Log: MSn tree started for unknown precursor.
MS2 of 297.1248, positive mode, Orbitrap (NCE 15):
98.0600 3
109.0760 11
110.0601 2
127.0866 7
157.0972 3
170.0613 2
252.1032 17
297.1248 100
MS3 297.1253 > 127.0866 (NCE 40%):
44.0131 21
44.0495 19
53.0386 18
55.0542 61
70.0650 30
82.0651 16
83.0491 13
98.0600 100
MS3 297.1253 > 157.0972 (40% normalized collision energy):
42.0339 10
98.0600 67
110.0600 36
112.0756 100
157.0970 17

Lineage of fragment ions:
C14H18FN2O4+ -(C8H7FO3)-> C6H11N2O+
C14H18FN2O4+ -(C7H5FO2)-> C7H13N2O2+
ADDUCT: [M+H]+
FORMULA: C14H17FN2O4
SMILES: NC(=O)C1(O)CCN(C(=O)COc2ccccc2F)CC1
